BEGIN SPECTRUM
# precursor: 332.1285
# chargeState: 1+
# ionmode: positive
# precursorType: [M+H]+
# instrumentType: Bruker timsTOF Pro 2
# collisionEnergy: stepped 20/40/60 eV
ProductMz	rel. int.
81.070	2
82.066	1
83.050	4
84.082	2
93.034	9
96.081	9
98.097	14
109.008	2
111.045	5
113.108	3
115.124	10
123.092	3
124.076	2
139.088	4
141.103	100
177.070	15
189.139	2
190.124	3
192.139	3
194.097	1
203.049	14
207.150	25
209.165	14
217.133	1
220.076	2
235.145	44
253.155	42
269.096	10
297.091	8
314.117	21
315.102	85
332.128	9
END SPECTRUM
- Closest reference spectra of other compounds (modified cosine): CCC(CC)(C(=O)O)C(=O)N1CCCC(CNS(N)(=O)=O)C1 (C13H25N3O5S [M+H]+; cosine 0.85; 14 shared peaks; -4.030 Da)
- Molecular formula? C13H21N3O5S
- What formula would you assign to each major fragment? 315.102 C13H19N2O5S+, 253.155 C13H21N2O3+, 235.145 C13H19N2O2+, 207.150 C12H19N2O+, 141.103 C7H13N2O+
- Which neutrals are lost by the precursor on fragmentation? H3N (ammonia) to 315.102
- Double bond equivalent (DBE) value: 5
- Enter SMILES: NS(=O)(=O)NCC1CCCN(C(=O)C2(C(=O)O)CC=CC2)C1
